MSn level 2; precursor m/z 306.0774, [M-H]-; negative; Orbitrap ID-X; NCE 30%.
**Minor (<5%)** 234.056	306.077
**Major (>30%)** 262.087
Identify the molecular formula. C18H13NO4
Proposed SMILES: O=C(O)c1cc(-c2ccc3c(c2)OCCO3)nc2ccccc12
